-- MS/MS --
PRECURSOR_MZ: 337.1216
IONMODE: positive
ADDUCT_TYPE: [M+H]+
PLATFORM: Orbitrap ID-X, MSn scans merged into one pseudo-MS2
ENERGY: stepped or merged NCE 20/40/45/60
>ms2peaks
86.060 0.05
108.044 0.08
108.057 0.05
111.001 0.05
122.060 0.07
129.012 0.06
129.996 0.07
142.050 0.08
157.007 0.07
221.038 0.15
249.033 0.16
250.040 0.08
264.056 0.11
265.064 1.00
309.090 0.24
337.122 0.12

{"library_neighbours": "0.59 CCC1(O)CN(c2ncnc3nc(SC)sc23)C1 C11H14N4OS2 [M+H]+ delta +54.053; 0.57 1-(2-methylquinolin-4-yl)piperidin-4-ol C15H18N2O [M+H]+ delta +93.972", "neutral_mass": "336.1144", "candidate_formulas": "C16H20N2O4S (-0.2 ppm), C11H18ClF5N4 (+0.9 ppm), C19H16F4O (+1.8 ppm), C16H18ClFN4O (-3.0 ppm); 41 CHNOPSFCl formulas within 5 ppm", "formula": "C16H20N2O4S", "precursor_ion": "C16H21N2O4S+", "fragments": "309.090 C14H17N2O4S+; 265.064 C12H13N2O3S+; 264.056 C12H12N2O3S+; 108.057 C7H8O+", "smiles": "CCOC(=O)c1sc(=Nc2ccc(OC)cc2)n(CCO)c1C", "name": "ethyl 3-(2-hydroxyethyl)-2-[(4-methoxyphenyl)imino]-4-methyl-2,3-dihydro-1,3-thiazole-5-carboxylate"}
